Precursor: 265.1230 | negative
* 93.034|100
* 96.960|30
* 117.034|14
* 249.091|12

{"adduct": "[M-H]-", "formula": "C18H18O2", "class": "Stilbenes", "smiles": "CC=C(C(=CC)c1ccc(O)cc1)c1ccc(O)cc1", "name": "dienestrol", "instrument": "Orbitrap ID-X", "collision_energy": "NCE 60%"}
